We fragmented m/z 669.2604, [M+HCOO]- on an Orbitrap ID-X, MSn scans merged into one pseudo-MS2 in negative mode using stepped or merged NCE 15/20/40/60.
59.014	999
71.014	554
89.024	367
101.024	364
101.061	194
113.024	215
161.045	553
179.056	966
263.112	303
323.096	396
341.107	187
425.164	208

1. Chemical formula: C27H44O16
2. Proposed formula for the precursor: C28H45O18-
3. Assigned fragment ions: 323.096 C12H19O10-, 179.056 C6H11O6-, 161.045 C6H9O5-, 71.014 C3H3O2-, 59.014 C2H3O2-
4. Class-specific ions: 113.024 = hexuronic-acid or hexose ring fragment, 59.014 = acetate or sugar cross-ring ion
5. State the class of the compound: Prenol lipids / Terpene glycosides
6. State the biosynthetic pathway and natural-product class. Terpenoids / Monoterpenoids / Iridoids monoterpenoids
7. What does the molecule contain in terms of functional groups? ester; alcohol; glycoside
8. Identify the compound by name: Kanokoside D
9. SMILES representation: CC(C)CC(=O)OC1OC=C(COC2OC(COC3OC(CO)C(O)C(O)C3O)C(O)C(O)C2O)C2CC(O)C(CO)C12
